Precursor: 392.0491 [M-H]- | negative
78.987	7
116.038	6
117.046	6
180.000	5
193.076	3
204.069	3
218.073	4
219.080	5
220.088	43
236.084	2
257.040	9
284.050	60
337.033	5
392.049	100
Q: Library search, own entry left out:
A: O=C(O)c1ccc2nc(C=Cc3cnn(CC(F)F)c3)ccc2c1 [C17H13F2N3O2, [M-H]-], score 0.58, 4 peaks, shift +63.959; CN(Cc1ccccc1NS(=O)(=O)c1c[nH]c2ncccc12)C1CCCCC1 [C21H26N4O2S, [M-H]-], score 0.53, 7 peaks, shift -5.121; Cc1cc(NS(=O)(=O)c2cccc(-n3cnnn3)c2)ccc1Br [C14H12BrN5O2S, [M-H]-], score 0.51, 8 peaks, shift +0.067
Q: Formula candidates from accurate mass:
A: C15H15N5O4S2 (-0.4 ppm), C17H10F3N3O5 (-2.2 ppm), C12H20Cl2F2N3O3P (-6.0 ppm), C19H17ClFNO3S (-9.7 ppm); 191 CHNOPSFCl formulas within 10 ppm
Q: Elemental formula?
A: C15H15N5O4S2
Q: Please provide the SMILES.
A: CS(=O)(=O)Cc1ccccc1NS(=O)(=O)c1cccc(-n2cnnn2)c1
Q: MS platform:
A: Bruker timsTOF Pro 2
Q: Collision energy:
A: 20 eV
Q: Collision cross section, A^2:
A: 183.2
